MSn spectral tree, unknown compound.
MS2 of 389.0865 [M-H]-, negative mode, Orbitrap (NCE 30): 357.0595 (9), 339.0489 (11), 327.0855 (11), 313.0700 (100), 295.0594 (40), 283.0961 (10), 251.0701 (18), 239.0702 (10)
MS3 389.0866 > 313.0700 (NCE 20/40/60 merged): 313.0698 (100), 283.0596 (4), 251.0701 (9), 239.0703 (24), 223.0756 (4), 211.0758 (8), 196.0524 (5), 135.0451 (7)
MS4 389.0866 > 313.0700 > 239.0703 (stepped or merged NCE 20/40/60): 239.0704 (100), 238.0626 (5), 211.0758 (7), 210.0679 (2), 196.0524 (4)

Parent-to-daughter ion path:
C19H17O9- -(C2H4O3)-> C17H13O6-
What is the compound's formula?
C19H18O9
Likely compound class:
Phenylpropanoids and polyketides > Depsides and depsidones
Annotated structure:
c1(O)cc(C)c2c(c1CO)Oc1c(C)c(C(=O)O)c(O)c(COC)c1OC2=O
